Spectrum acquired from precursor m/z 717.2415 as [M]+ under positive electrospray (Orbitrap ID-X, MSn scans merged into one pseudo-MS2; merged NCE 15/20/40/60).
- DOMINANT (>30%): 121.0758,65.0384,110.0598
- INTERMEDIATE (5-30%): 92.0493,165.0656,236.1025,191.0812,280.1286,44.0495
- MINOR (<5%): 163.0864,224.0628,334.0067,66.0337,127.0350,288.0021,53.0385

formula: C35H35F2N8O5S+
smiles: CNCC(=O)OCc1cccnc1N(C)C(=O)OC(C)[n+]1cnn(CC(O)(c2cc(F)ccc2F)C(C)c2nc(-c3ccc(C#N)cc3)cs2)c1
name: Isavuconazonium
